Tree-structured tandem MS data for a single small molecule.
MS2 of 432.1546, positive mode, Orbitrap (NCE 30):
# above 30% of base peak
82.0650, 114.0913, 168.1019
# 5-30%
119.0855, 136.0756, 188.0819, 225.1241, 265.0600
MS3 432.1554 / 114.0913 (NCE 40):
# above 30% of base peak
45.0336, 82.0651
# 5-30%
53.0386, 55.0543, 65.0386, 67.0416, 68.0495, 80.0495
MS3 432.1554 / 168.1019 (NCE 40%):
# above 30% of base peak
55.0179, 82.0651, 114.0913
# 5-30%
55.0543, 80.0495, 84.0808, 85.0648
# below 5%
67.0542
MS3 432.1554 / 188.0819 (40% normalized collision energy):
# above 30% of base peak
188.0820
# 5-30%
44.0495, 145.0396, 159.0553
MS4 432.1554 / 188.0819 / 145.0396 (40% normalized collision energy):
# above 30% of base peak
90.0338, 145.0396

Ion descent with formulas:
C19H23ClN7O3+, minus C13H11ClN6O2 gives C6H12NO+
C19H23ClN7O3+, minus C10H9ClN6O gives C9H14NO2+
{"adduct": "[M+H]+", "formula": "C19H22ClN7O3", "smiles": "C=CC(=O)N1CC(COc2nc(Nc3cnn(C)c3)nc3[nH]cc(Cl)c23)C(OC)C1"}
